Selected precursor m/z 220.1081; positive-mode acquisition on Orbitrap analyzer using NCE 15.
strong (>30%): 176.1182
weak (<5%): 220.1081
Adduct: [M+H]+
Q: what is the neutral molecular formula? C11H13N3O2
Major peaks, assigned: 176.1182 C10H14N3+
Double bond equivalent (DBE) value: 7
Which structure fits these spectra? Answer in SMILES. Cc1cc(C(=O)O)c(C)n1-c1ccn(C)n1
